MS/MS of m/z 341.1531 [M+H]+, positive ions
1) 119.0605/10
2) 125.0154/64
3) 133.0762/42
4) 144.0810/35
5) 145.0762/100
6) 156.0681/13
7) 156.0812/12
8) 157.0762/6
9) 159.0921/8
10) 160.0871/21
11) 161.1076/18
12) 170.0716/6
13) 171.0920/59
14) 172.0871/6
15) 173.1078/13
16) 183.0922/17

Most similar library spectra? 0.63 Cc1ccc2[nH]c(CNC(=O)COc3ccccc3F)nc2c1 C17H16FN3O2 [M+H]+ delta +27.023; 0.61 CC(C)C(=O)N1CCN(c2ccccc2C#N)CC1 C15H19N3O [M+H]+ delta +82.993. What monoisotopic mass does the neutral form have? 340.1455. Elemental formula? C19H21ClN4. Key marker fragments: 125.0154 = chlorobenzyl. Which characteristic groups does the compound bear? secondary amine; aniline nitrogen; benzene ring; piperidine; aryl chloride. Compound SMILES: N1C(=NCc2cccc(Cl)c2)C2(CCNCC2)Nc2ccccc21. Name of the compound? Liproxstatin-1. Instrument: Orbitrap ID-X. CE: 60% (normalized).
